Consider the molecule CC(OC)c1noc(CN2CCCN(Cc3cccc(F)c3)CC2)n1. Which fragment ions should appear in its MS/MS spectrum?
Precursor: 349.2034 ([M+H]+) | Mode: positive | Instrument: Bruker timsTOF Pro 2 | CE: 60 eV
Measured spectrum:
178.103; 2 (C11H13FN+),
164.087; 3 (C10H11FN+),
152.087; 3 (C9H11FN+),
150.072; 3 (C9H9FN+),
135.061; 3 (C9H8F+),
123.061; 4 (C8H8F+),
109.045; 100 (C7H6F+),
103.055; 2 (C8H7+),
97.077; 3 (C5H9N2+),
84.081; 7 (C5H10N+),
83.029; 4,
82.065; 6 (C5H8N+),
72.081; 2 (C4H10N+),
70.065; 2 (C4H8N+)
CCS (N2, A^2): 177.9
